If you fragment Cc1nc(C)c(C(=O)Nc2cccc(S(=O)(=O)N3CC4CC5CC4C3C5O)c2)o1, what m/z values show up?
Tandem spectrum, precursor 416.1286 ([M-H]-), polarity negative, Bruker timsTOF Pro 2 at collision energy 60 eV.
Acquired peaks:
92.0498 41 C6H6N-
96.0446 886 C5H6NO-
117.0211 120
118.0291 999 C7H4NO-
123.0325 25 C6H5NO2-
134.0238 70
139.0519 73 C6H7N2O2-
181.9914 624 C7H4NO3S-
197.0708 76 C12H9N2O-
214.0740 671
231.0767 34
279.0493 23
Ion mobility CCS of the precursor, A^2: 210.4
